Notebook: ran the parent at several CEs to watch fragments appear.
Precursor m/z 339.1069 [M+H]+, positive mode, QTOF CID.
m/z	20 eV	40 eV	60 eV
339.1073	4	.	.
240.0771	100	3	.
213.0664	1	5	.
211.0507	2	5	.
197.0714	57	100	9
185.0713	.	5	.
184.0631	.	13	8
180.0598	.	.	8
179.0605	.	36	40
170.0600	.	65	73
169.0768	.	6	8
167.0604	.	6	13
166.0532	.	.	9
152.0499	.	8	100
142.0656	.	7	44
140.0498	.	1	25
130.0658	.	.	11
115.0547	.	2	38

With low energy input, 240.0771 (C13H10N3O2+) is the prominent product ion; with high energy input, 152.0499 (C11H6N+) is.
{"fragments": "240.0771 C13H10N3O2+, 197.0714 C12H9N2O+, 184.0631 C11H8N2O+, 179.0605 C12H7N2+, 170.0600 C11H8NO+, 167.0604 C11H7N2+, 152.0499 C11H6N+, 142.0656 C10H8N+", "formula": "C15H13F3N4O2", "smiles": "N#CC1CN(C(=O)NCC(F)(F)F)CC12C(=O)Nc1ccccc12", "name": "4'-cyano-2-oxo-N-(2,2,2-trifluoroethyl)-1,2-dihydrospiro[indole-3,3'-pyrrolidine]-1'-carboxamide"}
